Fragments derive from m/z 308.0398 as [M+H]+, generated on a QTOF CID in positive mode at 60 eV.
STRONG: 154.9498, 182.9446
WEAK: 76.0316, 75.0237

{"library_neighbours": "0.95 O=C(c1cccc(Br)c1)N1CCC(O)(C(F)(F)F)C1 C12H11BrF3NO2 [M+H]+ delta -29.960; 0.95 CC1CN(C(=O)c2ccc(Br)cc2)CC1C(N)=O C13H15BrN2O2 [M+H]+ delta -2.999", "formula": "C13H14BrN3O", "fragments": "182.9446 C7H4BrO+; 154.9498 C6H4Br+", "groups": "amide, benzene ring, imidazole, aryl bromide", "smiles": "O=C(NCCCn1ccnc1)c1cccc(Br)c1"}
